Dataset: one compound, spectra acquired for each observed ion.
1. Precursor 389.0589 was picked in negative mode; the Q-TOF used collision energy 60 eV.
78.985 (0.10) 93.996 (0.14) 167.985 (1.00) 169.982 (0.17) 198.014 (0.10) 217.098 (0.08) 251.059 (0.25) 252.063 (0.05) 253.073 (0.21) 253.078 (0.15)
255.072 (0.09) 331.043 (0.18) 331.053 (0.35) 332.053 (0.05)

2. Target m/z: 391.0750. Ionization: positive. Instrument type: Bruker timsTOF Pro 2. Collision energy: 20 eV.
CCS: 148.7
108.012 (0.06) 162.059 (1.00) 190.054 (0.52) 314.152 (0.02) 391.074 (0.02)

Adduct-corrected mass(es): 390.0662 from 389.0589 as [M-H]-; 390.0677 from 391.0750 as [M+H]+.
Question: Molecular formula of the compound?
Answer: C15H19ClN2O6S
Question: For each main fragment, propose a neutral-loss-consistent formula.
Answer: from the [M+H]+ precursor, 190.054 C7H12NO3S+; 162.059 C6H12NO2S+; 108.012 C2H6NO2S+
Question: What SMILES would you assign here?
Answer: CS(=O)(=O)N1CCC(C(=O)Nc2ccc(OCC(=O)O)c(Cl)c2)CC1
